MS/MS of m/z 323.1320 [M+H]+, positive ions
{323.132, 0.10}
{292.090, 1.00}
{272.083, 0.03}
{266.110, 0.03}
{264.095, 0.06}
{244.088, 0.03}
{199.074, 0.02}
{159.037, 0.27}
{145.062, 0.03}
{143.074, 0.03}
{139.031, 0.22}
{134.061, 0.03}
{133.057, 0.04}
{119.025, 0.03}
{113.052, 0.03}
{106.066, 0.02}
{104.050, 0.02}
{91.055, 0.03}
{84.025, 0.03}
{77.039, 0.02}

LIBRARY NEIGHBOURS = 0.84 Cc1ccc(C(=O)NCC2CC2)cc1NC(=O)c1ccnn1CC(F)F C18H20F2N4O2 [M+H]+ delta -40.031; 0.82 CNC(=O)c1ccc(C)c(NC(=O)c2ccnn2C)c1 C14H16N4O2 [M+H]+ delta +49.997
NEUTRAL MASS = 322.1241
FORMULA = C15H16F2N4O2
DIAGNOSTIC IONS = 77.039 = phenyl
SMILES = CNC(=O)c1ccc(C)c(NC(=O)c2ccnn2CC(F)F)c1
INSTRUMENT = Bruker timsTOF Pro 2
COLLISION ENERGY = stepped 20/40/60 eV
CCS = 177.5
